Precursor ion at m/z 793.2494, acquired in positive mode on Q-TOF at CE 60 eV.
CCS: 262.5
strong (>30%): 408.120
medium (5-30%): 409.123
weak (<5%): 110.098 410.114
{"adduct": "[2M+Na]+", "neutral_mass": "385.1306", "formula": "C19H20ClN5O2", "rdbe": "12", "smiles": "O=C(CCn1nc2ccccn2c1=O)N1CCNCC1c1cccc(Cl)c1"}
